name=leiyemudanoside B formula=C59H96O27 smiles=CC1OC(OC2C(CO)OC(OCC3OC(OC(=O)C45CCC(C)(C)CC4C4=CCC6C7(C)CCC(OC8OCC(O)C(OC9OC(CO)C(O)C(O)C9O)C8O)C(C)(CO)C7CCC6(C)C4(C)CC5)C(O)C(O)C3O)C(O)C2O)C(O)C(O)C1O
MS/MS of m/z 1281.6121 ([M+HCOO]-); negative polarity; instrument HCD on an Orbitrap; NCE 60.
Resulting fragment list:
71.013 799 C3H3O2-
73.029 426 C3H5O2-
85.029 538 C4H5O2-
101.024 999 C4H5O3-
471.347 445
